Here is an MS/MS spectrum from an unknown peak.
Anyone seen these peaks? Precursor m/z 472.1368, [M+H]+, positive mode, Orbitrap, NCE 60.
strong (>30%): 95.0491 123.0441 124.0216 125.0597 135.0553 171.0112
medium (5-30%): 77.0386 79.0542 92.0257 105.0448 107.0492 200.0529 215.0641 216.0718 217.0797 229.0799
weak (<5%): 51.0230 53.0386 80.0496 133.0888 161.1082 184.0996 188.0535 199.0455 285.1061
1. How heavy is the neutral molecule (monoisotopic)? 471.1286
2. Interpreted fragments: 217.0797 C12H13N2S+; 215.0641 C12H11N2S+; 171.0112 C7H7O3S+; 124.0216 C6H6NS+; 95.0491 C6H7O+; 92.0257 C6H4O+; 79.0542 C6H7+; 77.0386 C6H5+
3. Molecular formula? C23H25N3O4S2
4. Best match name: BI-6C9
5. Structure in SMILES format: COc1ccc(S(=O)(=O)NCCCC(=O)Nc2ccc(Sc3ccc(N)cc3)cc2)cc1
